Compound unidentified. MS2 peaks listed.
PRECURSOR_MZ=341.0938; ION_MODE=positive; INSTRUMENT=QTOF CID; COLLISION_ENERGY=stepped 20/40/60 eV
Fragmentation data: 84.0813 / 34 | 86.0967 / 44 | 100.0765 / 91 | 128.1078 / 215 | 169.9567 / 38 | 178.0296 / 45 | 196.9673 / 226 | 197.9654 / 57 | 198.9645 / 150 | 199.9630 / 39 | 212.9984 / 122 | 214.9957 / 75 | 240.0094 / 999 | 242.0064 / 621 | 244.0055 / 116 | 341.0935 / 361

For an [M+H]+ ion, the uncharged species has mass 341.0938 - 1.0073 = 340.0865 Da.
Tolerance 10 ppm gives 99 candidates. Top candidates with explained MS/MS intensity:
C9H15F2N6O4P +1.4 ppm, 64%
C12H21ClN2O5S +1.6 ppm, 64%
C15H18Cl2N4O +2.2 ppm, 66%
C14H18ClN4O2P +2.7 ppm, 66%
C13H14ClFN6O2 +4.2 ppm, 66%
Coverage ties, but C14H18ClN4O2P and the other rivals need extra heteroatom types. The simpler C15H18Cl2N4O is right (+2.2 ppm; RDBE 8).
Main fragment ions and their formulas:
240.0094 C10H8Cl2N3+, loss of C5H11NO
196.9673 C8H3Cl2N2+, loss of C7H16N2O
128.1078 C7H14NO+, loss of C8H5Cl2N3
100.0765 C5H10NO+, loss of C10H9Cl2N3
86.0967 C5H12N+, loss of C10H7Cl2N3O
84.0813 C5H10N+, loss of C10H9Cl2N3O
All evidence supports C15H18Cl2N4O with the connectivity Clc1cc2ncc(NCCN3CCCOCC3)nc2cc1Cl.
